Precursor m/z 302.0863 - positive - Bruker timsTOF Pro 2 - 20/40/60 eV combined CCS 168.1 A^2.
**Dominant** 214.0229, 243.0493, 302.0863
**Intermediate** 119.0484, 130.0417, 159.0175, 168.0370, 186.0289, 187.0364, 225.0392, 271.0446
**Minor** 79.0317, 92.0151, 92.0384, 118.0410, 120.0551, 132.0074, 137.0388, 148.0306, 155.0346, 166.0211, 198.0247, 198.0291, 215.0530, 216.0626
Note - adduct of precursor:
[M+H]+
Molecule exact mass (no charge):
301.0787
Main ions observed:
271.0446 C10H6F3N4O2+; 243.0493 C9H6F3N4O+; 225.0392 C9H4F3N4+; 214.0229 C8H3F3N3O+; 186.0289 C9H4N3O2+; 168.0370 C7H4F2N3+; 166.0211 C7H2F2N3+; 120.0551 C6H6N3+
Calculated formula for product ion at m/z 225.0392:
C9H4F3N4+
Which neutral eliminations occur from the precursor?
CH5N (methylamine) to 271.0446
Chemical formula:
C11H10F3N5O2
Sum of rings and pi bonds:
8
Structure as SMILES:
CNC(=O)CNC(=O)c1nc(C(F)(F)F)n2ccncc12
